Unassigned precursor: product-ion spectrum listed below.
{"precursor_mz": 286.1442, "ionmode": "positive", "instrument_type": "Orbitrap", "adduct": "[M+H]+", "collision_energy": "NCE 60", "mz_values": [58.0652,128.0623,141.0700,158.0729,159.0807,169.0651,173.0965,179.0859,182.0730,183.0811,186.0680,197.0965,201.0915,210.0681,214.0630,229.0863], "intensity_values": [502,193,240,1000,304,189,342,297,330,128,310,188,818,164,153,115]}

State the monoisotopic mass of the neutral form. 285.1365. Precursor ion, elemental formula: C17H20NO3+. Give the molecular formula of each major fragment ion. 201.0915 C13H13O2+; 186.0680 C12H10O2+; 182.0730 C13H10O+; 179.0859 C14H11+; 173.0965 C12H13O+; 159.0807 C11H11O+; 158.0729 C11H10O+; 58.0652 C3H8N+. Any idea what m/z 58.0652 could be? C3H8N+. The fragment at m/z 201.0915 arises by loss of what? C4H7NO. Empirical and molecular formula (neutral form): C17H19NO3. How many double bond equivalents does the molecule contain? 9. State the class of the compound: Galanthamine-type amaryllidaceae alkaloids. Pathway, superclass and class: Alkaloids > Tyrosine alkaloids > Amarylidaceae alkaloids. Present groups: ketone; methoxy; tertiary amine; benzene ring. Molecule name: Galanthaminone. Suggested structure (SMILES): COc1ccc2c3c1OC1CC(=O)C=CC31CCN(C)C2. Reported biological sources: Ungernia victoris, Leucojum aestivum, Galanthus elwesii, Ungernia sewerzowii and 1 more.
